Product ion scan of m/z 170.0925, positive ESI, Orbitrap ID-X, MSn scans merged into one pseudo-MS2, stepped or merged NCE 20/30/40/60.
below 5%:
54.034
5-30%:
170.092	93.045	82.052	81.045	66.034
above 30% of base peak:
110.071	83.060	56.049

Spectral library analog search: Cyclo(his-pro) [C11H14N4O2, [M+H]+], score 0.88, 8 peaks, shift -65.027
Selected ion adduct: [M+H]+
MolecularFormula: C7H11N3O2
Top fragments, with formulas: 110.071 C5H8N3+, 93.045 C5H5N2+, 83.060 C4H7N2+, 82.052 C4H6N2+, 81.045 C4H5N2+, 66.034 C4H4N+, 56.049 C3H6N+, 54.034 C3H4N+
Q: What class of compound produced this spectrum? Organic acids and derivatives > Carboxylic acids and derivatives
Predicted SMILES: COC(=O)C(N)Cc1cnc[nH]1
Q: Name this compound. Histidine methyl ester
